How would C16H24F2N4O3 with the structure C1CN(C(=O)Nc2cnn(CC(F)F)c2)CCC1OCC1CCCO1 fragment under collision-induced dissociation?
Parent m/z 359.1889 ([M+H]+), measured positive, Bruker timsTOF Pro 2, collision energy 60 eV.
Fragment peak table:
84.081;1.00 (C5H10N+)
67.054;0.41 (C5H7+)
174.048;0.32 (C6H6F2N3O+)
92.031;0.21
82.065;0.16 (C5H8N+)
146.053;0.16 (C5H6F2N3+)
85.065;0.15 (C5H9O+)
110.061;0.11
111.036;0.10 (C5H4FN2+)
154.042;0.06
112.076;0.05 (C6H10NO+)
84.025;0.05
99.036;0.05
119.040;0.04
65.040;0.03
107.025;0.03 (C5H3N2O+)
